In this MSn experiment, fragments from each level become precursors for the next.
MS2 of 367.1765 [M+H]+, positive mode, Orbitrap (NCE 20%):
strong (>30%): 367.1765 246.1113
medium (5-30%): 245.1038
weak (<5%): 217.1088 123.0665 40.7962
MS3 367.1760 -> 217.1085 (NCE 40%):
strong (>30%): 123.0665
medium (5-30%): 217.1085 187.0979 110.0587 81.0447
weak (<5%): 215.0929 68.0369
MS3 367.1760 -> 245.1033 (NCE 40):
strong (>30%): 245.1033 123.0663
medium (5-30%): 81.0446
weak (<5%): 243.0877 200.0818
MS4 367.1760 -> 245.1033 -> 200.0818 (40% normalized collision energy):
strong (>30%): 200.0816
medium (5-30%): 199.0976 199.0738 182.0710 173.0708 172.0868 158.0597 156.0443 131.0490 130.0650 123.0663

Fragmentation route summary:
C20H23N4O3+ -(C9H10O2)-> C11H13N4O+
C20H23N4O3+ -(C8H10O)-> C12H13N4O2+ -(CH3NO)-> C11H10N3O+
What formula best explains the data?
C20H22N4O3
Chemical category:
Benzenoids > Phenol ethers > Anisoles
Write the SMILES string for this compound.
COc1ccc(COc2ccc(Cc3cnc(N)nc3N)cc2OC)cc1
